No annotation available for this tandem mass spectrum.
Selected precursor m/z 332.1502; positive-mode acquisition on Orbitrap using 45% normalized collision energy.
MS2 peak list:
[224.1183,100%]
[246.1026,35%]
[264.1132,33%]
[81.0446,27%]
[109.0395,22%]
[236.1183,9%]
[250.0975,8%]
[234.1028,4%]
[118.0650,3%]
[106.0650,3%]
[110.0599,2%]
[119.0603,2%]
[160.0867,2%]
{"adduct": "[M+H]+", "formula": "C19H17N5O", "smiles": "Cc1cccn2cc(-c3ccccc3NC(=O)Cn3cccn3)nc12"}
